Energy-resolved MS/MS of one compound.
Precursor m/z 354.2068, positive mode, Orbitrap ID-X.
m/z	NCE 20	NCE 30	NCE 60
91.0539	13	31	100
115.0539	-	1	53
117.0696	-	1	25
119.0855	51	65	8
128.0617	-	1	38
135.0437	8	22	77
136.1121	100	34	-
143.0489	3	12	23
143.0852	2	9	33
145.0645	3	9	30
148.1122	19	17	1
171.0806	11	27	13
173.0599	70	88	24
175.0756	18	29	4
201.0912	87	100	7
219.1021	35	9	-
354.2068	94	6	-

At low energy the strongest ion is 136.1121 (C9H14N+), but at high energy 91.0539 (C7H7+) outgrows it.
Which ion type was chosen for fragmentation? [M+H]+. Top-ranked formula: C22H27NO3. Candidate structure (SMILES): CC(CNCC1(c2ccc3c(c2)OCO3)CCOCC1)c1ccccc1.
